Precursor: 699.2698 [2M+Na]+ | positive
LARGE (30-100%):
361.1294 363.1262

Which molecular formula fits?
C17H23ClN2O3
MS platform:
Bruker timsTOF Pro 2
CE:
stepped 20/40/60 eV
CCS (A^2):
254.5
